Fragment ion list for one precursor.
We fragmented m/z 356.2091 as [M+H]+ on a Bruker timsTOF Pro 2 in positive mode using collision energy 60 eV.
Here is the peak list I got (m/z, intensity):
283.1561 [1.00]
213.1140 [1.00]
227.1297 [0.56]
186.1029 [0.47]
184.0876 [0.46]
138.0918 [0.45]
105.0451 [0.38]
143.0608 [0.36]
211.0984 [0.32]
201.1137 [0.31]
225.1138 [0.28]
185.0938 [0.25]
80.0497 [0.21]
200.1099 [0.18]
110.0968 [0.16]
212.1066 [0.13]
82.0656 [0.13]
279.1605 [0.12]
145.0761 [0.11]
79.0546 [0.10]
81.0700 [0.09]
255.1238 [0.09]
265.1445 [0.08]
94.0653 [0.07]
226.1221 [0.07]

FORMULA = C19H25N5O2
SMILES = CNC(=O)CC1(O)CCCN(c2nc(-c3ccncc3)nc(C)c2C)C1
